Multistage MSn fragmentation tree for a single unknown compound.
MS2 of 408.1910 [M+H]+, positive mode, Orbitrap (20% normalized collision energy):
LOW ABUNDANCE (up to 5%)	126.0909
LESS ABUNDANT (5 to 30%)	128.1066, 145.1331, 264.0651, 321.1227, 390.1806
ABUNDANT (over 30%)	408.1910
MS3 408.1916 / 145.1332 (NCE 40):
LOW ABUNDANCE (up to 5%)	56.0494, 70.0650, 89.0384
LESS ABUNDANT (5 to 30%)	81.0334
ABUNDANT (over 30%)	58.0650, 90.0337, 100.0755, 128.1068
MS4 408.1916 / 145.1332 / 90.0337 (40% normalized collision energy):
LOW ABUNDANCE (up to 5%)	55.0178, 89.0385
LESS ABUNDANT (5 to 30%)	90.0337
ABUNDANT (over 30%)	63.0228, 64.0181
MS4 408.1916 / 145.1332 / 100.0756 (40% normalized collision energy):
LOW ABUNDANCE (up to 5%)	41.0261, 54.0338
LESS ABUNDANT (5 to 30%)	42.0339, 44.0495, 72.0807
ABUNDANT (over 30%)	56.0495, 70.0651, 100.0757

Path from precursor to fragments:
C23H26N3O4+, minus C16H9NO3 gives C7H17N2O+, minus CH13NO gives C6H4N+
C23H26N3O4+, minus C16H9NO3 gives C7H17N2O+, minus C2H7N gives C5H10NO+
Chemical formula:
C23H25N3O4
What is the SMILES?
O=C(Nc1ccccc1C(=O)NCCCN1CCOCC1)c1cc2ccccc2o1
